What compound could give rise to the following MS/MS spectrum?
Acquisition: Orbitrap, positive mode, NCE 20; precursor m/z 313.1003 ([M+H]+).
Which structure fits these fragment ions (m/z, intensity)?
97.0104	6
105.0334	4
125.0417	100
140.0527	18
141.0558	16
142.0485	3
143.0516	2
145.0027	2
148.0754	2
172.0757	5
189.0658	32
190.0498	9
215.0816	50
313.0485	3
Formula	C17H16N2O2S
Smiles	c1csc(CC(C)NC(=O)c2cc(-c3ccccc3)on2)c1
